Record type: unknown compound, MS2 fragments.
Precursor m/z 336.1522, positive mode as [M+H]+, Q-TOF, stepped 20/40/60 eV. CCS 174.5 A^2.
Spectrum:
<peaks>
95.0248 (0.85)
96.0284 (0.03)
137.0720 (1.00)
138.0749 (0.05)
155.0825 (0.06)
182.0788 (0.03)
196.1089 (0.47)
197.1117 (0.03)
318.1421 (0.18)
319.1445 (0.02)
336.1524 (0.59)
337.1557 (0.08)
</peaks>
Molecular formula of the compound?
C17H19F2N3O2
Give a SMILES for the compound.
CC(C)n1cnc(C(=O)N2CC(O)CC2c2cc(F)ccc2F)c1
